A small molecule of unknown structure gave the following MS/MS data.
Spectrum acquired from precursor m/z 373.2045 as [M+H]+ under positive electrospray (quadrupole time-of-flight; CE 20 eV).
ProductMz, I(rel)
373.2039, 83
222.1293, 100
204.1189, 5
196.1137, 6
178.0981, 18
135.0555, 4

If [M+H]+ is correct, the neutral compound is 373.2045 - 1.0073 = 372.1972 Da.
Mass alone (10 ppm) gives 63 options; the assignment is C20H25FN4O2, error +2.9 ppm, RDBE 10.
With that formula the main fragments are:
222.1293 C13H17FNO+, loss of C7H9N3O
204.1189 C13H15FN+, loss of C7H11N3O2
196.1137 C11H15FNO+, loss of C9H11N3O
135.0555 C7H7N2O+, loss of C13H19FN2O
Fragment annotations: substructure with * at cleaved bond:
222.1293 *C(C)c1cc(F)ccc1N1CCC(O)CC1
204.1189 *C1CCN(c2ccc(F)cc2C(*)C)CC1
196.1137 *c1cc(F)ccc1N1CCC(O)CC1
135.0555 *C(=O)c1n[nH]c2c1CCC2
So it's CC(NC(=O)c1n[nH]c2c1CCC2)c1cc(F)ccc1N1CCC(O)CC1, which fits C20H25FN4O2.
